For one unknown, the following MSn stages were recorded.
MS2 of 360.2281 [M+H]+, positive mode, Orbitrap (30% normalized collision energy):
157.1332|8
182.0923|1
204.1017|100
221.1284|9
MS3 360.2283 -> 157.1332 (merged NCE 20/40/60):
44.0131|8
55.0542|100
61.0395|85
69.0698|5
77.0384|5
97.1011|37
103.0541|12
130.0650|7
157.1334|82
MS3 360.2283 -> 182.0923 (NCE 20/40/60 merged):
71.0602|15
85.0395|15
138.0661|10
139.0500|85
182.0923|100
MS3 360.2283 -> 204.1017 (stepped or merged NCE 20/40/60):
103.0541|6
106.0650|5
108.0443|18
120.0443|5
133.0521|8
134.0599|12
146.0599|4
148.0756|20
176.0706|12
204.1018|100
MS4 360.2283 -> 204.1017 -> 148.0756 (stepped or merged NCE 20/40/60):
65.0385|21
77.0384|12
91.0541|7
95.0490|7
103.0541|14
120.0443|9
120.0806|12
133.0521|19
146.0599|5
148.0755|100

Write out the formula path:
C20H30N3O3+ -(C12H13NO2)-> C8H17N2O+
C20H30N3O3+ -(C12H18O)-> C8H12N3O2+
C20H30N3O3+ -(C8H16N2O)-> C12H14NO2+ -(C3H4O)-> C9H10NO+
Formula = C20H29N3O3
Smiles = O(CC)c1ccc(N2CC(NC(=O)NC3CCCCC3C)CC2=O)cc1
